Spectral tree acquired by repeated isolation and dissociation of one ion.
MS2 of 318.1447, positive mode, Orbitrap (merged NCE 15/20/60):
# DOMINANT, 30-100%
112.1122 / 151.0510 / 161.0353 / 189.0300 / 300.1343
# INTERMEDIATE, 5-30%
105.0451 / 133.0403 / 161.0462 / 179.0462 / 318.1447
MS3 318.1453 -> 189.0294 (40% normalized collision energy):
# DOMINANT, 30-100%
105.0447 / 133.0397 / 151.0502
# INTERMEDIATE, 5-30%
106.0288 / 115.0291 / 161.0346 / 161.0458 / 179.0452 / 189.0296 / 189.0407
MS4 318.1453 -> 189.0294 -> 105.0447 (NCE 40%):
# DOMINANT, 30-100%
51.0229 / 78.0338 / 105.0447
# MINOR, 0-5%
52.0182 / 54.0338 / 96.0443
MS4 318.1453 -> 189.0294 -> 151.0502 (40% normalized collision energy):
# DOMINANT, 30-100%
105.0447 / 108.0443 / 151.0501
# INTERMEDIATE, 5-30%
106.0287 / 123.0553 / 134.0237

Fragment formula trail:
C16H20N3O4+ -(C7H15NO)-> C9H5N2O3+
Adduct: [M+H]+
Formula: C16H19N3O4
Smiles: CC(C)(O)C1CCCN1C(=O)c1ccc2[nH]c(=O)c(=O)[nH]c2c1
